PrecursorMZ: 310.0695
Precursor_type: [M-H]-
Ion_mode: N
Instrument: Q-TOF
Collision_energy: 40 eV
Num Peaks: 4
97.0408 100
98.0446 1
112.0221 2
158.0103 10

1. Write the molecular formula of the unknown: C13H17N3O2S2
2. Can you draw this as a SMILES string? CCc1nc(CSC(C)C(=O)Nc2cc(C)no2)cs1
3. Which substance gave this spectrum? 2-{[(2-ethyl-1,3-thiazol-4-yl)methyl]sulfanyl}-N-(3-methyl-1,2-oxazol-5-yl)propanamide
